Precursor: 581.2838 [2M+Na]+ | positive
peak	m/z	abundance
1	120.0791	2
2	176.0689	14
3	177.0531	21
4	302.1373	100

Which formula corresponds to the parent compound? C15H21NO4
Top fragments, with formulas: 302.1373 C15H21NNaO4+; 177.0531 C8H10NaO3+; 176.0689 C8H11NNaO2+
In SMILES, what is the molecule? CCc1oc(C(=O)NC2(C(=O)O)CCCCC2)cc1C
MS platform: Bruker timsTOF Pro 2
CE: 40 eV
CCS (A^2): 252.0
